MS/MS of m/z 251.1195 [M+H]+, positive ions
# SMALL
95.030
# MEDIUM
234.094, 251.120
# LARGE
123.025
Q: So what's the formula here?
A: C13H15FN2O2
Q: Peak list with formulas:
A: 234.094 C13H13FNO2+, 123.025 C7H4FO+, 95.030 C6H4F+
Q: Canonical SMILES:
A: CC1CN(C(=O)c2ccc(F)cc2)CC1C(N)=O
Q: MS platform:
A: Bruker timsTOF Pro 2
Q: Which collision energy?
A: 20 eV
Q: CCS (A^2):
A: 152.7
